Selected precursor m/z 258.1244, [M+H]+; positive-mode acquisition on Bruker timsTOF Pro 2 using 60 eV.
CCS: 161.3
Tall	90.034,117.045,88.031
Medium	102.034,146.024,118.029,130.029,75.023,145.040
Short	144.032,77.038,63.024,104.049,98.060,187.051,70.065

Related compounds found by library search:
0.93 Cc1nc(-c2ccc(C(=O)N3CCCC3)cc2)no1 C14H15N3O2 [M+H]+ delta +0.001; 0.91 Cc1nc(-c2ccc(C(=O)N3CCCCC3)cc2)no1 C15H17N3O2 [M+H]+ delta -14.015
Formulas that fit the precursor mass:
C14H15N3O2 (+2.7 ppm), C11H19ClF3N (+5.1 ppm), C10H21ClFNO3 (-8.9 ppm); 16 CHNOPSFCl formulas within 10 ppm
Determine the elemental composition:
C14H15N3O2
Write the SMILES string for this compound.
Cc1nc(-c2cccc(C(=O)N3CCCC3)c2)no1
What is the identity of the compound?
5-methyl-3-[3-(pyrrolidine-1-carbonyl)phenyl]-1,2,4-oxadiazole
